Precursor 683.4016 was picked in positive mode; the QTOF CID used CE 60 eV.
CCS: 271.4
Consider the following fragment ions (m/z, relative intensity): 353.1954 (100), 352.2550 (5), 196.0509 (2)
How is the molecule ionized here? [2M+Na]+. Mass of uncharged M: 330.2056. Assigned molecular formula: C18H26N4O2. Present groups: amide; nitrile; pyridine; piperidine. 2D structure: C1CN(C(=O)CN(C)c2ccc(C#N)cn2)CCC1OCC(C)C.
